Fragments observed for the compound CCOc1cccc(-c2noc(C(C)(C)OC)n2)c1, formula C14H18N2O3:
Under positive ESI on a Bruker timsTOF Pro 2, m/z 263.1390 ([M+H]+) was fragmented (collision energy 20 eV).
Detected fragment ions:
73.065, 100
84.081, 4
120.045, 2
135.056, 9
163.050, 2
163.087, 5
175.087, 5
203.118, 8
Ion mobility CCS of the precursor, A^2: 157.0
